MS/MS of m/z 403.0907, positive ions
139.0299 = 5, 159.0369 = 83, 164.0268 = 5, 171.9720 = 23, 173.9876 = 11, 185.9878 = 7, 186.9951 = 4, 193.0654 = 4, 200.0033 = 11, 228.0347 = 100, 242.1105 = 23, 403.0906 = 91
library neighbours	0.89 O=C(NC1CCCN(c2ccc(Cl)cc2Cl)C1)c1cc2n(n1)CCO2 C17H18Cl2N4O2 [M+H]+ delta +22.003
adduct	[M+H]+
formula	C17H18Cl2F2N4O
fragments	228.0347 C11H12Cl2N+; 200.0033 C9H8Cl2N+; 173.9876 C7H6Cl2N+; 171.9720 C7H4Cl2N+; 139.0299 C6H4FN2O+
groups	amide; aniline nitrogen; benzene ring; piperidine; pyrazole; aryl chloride
smiles	Cn1cc(C(=O)NC2CCCN(c3ccc(Cl)cc3Cl)C2)c(C(F)F)n1
instrument	Bruker timsTOF Pro 2
collision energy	20/40/60 eV combined
ccs	189.2
